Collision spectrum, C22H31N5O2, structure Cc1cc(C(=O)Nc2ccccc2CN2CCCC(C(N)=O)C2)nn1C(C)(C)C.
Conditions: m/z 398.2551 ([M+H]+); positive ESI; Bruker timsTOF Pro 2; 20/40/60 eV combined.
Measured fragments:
big peaks (30-100%) at m/z 132.0451 [C8H6NO+], 214.0986 [C12H12N3O+], 398.2569 [C22H32N5O2+].
mid-size peaks (5-30%) at m/z 95.0613 [C5H7N2+], 109.0406 [C5H5N2O+], 270.1610 [C16H20N3O+].
small peaks (0-5%) at m/z 106.0657 [C7H8N+].
Ion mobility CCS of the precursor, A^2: 205.0
